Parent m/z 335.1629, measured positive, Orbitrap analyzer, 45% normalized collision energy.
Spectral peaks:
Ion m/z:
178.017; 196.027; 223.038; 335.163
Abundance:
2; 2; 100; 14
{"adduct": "[M+H]+", "formula": "C17H23ClN4O", "fragments": "223.038 C9H8ClN4O+", "smiles": "CC(C)(C)CC(C)(C)NC(=O)c1cc(-n2cnnc2)ccc1Cl"}
